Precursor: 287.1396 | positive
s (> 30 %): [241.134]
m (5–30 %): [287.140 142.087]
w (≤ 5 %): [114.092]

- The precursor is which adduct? [M+H]+
- Formula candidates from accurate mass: C10H24Cl2N4O (-1.4 ppm), C16H18N2O3 (+2.0 ppm), C11H24FO5P (-7.7 ppm); 31 CHNOPSFCl formulas within 10 ppm
- Provide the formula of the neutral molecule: C16H18N2O3
- Fragment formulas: 241.134 C15H17N2O+, 142.087 C7H12NO2+
- What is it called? 2-methyl-1-[(5-phenyl-1,2-oxazol-3-yl)methyl]pyrrolidine-2-carboxylic acid
- Structure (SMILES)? CC1(C(=O)O)CCCN1Cc1cc(-c2ccccc2)on1
- Which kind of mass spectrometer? Bruker timsTOF Pro 2
- CE: 20 eV
- Collision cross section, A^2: 169.9
